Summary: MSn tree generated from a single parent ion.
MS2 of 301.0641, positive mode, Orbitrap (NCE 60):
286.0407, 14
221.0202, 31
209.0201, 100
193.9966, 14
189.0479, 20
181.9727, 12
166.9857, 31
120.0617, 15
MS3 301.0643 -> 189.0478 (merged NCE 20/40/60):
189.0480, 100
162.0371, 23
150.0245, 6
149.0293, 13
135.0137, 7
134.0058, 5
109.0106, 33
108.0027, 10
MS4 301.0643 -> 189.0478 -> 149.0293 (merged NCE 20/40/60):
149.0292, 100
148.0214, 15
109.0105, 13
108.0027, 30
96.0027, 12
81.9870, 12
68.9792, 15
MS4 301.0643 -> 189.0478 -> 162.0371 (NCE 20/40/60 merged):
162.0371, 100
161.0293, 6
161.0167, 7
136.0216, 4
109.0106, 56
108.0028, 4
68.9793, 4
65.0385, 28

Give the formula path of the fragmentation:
C13H15F2N2S2+ -(C3H6F2S)-> C10H9N2S+ -(C2H2N)-> C8H7NS+
C13H15F2N2S2+ -(C3H6F2S)-> C10H9N2S+ -(CHN)-> C9H8NS+
{"adduct": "[M+H]+", "formula": "C13H14F2N2S2", "smiles": "N1(c2nc3c(SC)cccc3s2)CCC(F)(F)CC1"}
